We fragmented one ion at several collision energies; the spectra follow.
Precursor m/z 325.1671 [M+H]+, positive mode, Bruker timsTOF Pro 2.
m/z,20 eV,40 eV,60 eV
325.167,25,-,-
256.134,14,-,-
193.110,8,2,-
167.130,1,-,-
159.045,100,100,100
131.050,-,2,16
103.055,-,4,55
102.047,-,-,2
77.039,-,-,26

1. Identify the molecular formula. C18H20N4O2
2. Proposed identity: 1-(2-methyl-1-benzofuran-3-carbonyl)-3-[(1H-1,2,4-triazol-1-yl)methyl]piperidine
3. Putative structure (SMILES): Cc1oc2ccccc2c1C(=O)N1CCCC(Cn2cncn2)C1
